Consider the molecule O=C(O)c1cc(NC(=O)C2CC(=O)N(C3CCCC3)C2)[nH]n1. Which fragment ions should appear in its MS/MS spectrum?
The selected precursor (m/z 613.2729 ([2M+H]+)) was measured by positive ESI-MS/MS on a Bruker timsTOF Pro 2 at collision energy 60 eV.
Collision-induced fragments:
strong (>30%): 98.0960 [C6H12N+] 192.0405 [C8H6N3O3+]
medium (5-30%): 110.0344 [C4H4N3O+] 221.0674 [C9H9N4O3+]
